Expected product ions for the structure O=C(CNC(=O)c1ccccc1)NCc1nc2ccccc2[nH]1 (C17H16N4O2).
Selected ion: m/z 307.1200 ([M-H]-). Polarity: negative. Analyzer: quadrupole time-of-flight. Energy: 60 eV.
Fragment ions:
117.046 100.0 / 130.054 82.5 / 146.073 44.5
Ion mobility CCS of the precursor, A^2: 172.0
